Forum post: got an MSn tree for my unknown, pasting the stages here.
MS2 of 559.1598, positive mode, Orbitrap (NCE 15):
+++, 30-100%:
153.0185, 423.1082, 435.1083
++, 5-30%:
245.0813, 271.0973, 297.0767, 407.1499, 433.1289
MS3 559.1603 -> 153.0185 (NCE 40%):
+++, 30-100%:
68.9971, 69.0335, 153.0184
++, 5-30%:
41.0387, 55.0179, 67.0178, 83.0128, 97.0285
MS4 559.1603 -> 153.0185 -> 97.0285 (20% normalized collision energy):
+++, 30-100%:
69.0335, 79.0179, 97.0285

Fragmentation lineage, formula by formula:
C31H27O10+ -(C24H22O6)-> C7H5O4+ -(C2O2)-> C5H5O2+
Question: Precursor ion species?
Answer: [M+H]+
Question: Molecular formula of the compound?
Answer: C31H26O10
Question: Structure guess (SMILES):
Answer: c1(O)cc(O)cc2c1C(=O)C(c1c(O)cc3c(c1O)CC(O)C(c1ccc(O)cc1)O3)C(c1ccc(OC)cc1)O2
